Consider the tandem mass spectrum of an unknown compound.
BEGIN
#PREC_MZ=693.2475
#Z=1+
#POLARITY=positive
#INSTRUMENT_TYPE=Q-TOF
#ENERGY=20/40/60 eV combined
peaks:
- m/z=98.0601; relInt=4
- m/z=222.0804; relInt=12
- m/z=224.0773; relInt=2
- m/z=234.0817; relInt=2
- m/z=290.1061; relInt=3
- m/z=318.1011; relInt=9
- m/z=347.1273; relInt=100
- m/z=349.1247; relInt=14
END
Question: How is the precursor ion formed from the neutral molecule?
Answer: [2M+H]+
Question: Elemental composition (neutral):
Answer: C17H19ClN4O2
Question: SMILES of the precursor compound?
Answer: N#Cc1ccc(N2CCN(C(=O)C3CCC(=O)NC3)CC2)c(Cl)c1
